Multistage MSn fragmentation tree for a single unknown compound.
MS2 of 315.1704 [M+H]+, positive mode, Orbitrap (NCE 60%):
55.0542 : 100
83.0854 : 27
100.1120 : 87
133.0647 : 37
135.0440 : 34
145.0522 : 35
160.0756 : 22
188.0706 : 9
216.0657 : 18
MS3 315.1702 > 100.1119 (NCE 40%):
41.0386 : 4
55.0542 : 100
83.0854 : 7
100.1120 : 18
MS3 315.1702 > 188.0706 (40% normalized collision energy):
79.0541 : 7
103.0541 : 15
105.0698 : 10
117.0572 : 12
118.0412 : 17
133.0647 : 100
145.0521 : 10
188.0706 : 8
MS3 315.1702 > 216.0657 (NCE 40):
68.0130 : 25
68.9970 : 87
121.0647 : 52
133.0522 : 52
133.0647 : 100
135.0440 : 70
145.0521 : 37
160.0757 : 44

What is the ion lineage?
C18H23N2O3+ -(C12H9NO3)-> C6H14N+
C18H23N2O3+ -(C7H13NO)-> C11H10NO2+
C18H23N2O3+ -(C6H13N)-> C12H10NO3+
{"formula": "C18H22N2O3", "smiles": "COc1cccc(-c2cc(CC(=O)N3CCCCC3C)no2)c1"}
